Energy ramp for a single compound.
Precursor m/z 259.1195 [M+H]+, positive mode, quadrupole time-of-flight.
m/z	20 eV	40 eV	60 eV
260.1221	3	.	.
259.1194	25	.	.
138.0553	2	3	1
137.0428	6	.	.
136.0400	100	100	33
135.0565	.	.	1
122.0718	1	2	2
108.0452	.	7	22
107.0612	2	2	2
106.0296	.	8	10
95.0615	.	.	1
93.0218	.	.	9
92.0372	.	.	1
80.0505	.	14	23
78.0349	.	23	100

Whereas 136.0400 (C7H6NO2+) is the most intense fragment under gentle conditions, 78.0349 (C5H4N+) prevails under harsh ones.
1. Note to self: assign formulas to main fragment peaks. 136.0400 C7H6NO2+, 108.0452 C6H6NO+, 106.0296 C6H4NO+, 80.0505 C5H6N+, 78.0349 C5H4N+
2. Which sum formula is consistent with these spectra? C13H14N4O2
3. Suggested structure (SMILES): COc1ncccc1C(=O)N1CCc2[nH]ncc2C1
